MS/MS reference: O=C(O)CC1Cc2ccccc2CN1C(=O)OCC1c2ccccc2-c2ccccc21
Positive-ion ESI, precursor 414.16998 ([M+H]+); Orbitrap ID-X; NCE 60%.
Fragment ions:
130.06491/11, 132.08049/65, 176.07056/11,
178.07771/38, 179.08546/100
